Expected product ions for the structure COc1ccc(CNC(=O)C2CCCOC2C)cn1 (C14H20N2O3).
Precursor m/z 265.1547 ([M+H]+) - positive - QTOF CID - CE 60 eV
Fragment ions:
mz:65.038 ab:6 / mz:67.055 ab:9 / mz:78.034 ab:27 / mz:80.050 ab:34 / mz:93.045 ab:7 / mz:93.057 ab:14 / mz:94.065 ab:50 / mz:95.061 ab:7 / mz:105.045 ab:9 / mz:108.044 ab:100 / mz:110.060 ab:9 / mz:122.060 ab:57 / mz:123.056 ab:30 / mz:133.040 ab:6 / mz:137.070 ab:13 / mz:165.066 ab:8
CCS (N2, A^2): 164.3
